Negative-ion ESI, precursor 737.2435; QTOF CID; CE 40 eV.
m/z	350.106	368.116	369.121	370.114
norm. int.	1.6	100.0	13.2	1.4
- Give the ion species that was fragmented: [2M-H]-
- Neutral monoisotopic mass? 369.1244
- What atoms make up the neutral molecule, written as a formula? C20H20ClN3O2
- Peak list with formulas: 368.116 C20H19ClN3O2-
